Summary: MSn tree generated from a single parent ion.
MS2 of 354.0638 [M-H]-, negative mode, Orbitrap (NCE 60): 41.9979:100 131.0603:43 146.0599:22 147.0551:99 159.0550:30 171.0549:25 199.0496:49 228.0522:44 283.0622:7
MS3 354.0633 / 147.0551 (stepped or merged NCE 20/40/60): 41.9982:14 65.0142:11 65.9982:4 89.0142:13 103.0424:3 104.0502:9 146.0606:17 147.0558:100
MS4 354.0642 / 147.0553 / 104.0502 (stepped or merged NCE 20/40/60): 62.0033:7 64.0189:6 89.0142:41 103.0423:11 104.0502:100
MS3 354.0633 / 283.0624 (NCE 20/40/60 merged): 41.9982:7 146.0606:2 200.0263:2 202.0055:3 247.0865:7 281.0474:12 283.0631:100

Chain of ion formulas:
C18H13ClN3O3-, minus C10H6ClNO2 gives C8H7N2O-, minus CHNO gives C7H6N-
C18H13ClN3O3-, minus C2HNO2 gives C16H12ClN2O-
Neutral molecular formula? C18H14ClN3O3. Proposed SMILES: c12nc(C)cc(C)c1c1c(o2)C(=O)N(c2cccc(Cl)c2)CC(=O)N1.
